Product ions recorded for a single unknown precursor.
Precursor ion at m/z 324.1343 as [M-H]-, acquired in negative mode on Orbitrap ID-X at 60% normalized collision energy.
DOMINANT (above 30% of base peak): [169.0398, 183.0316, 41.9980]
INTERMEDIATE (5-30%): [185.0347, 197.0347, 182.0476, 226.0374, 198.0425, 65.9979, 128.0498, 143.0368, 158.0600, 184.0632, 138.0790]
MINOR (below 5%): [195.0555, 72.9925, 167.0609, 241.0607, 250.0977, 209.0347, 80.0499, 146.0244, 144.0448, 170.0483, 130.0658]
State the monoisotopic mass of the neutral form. 325.1426
PRECURSOR_FORMULA: C18H18N3O3-
Which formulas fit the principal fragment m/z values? 185.0347 C10H5N2O2-, 183.0316 C11H5NO2-, 182.0476 C11H6N2O-, 169.0398 C10H5N2O-, 143.0368 C9H5NO-, 128.0498 C9H6N-, 65.9979 C3NO-, 41.9980 CNO-
Fragment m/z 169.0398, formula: C10H5N2O-
Lost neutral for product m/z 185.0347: C8H13NO
Signature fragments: 41.9980 = cyanate
Formula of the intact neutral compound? C18H19N3O3
Index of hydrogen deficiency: 11
Substructure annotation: amide; methoxy; benzene ring; pyridine
Any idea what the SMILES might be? COc1ccc2nccc(C(=O)Nc3cc(C(C)(C)C)no3)c2c1
